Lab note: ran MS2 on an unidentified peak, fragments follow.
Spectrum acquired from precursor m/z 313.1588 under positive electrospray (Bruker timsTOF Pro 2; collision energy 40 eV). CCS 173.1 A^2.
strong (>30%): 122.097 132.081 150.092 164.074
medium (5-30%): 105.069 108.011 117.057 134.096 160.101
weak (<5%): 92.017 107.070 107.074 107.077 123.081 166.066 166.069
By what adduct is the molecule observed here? [M+H]+
Formula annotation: C15H24N2O3S
Putative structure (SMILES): CCCCS(=O)(=O)N(C)CC(=O)Nc1c(C)cccc1C
